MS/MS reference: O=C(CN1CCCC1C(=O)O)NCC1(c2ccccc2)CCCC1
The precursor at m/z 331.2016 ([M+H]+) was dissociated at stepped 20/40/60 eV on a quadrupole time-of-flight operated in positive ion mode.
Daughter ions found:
285.197 100
331.202 77
128.071 66
100.077 44
82.066 20
91.055 8
70.067 6
176.144 4
84.082 2
